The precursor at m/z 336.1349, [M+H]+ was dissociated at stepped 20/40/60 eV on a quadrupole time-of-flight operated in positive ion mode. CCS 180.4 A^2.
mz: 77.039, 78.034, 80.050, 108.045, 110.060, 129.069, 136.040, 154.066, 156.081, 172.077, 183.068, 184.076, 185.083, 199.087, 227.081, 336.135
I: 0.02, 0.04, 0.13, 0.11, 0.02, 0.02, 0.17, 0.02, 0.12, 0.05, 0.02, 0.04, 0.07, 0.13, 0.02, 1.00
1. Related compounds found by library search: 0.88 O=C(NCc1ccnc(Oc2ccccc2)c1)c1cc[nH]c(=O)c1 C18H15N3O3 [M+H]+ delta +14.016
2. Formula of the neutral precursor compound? C19H17N3O3
3. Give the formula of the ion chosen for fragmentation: C19H18N3O3+
4. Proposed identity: 1-methyl-2-oxo-N-[(2-phenoxypyridin-4-yl)methyl]-1,2-dihydropyridine-4-carboxamide
5. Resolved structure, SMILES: Cn1ccc(C(=O)NCc2ccnc(Oc3ccccc3)c2)cc1=O
